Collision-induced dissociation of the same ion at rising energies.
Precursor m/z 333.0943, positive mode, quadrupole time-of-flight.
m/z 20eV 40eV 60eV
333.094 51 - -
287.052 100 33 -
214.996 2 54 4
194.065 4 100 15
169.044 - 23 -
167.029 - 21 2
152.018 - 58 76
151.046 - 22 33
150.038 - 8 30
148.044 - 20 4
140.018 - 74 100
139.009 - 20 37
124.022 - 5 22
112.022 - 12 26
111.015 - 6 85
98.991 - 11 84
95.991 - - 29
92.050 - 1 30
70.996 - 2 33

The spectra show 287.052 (C11H15N2O3S2+) as the strongest signal at low energy, with 140.018 (C6H6NOS+) taking its place at high energy.
1. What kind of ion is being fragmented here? [M+H]+
2. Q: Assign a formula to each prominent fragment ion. 287.052 C11H15N2O3S2+; 214.996 C7H7N2O2S2+; 169.044 C7H9N2OS+; 151.046 C8H9NS+; 150.038 C8H8NS+; 148.044 C5H10NO2S+; 140.018 C6H6NOS+; 139.009 C6H5NOS+
3. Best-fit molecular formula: C13H20N2O4S2
4. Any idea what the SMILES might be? CCOC(=O)c1nc(CCNS(=O)(=O)C2(C)CC2)sc1C
